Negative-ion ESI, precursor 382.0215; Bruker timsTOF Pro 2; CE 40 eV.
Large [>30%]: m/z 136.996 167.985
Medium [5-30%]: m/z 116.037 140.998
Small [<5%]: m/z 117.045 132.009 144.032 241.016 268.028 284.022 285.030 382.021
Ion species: [M-H]-. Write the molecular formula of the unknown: C16H9ClF3N3O3. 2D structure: O=C(Nc1cccc(Cl)c1O)c1ccc(-c2noc(C(F)(F)F)n2)cc1.
